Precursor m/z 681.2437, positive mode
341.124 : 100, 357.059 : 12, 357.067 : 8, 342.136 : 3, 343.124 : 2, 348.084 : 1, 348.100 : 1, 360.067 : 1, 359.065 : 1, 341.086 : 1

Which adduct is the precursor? [2M+H]+. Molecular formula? C17H16N4O4. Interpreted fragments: 341.124 C17H17N4O4+. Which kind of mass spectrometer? Bruker timsTOF Pro 2. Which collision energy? 20 eV. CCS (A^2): 247.2.
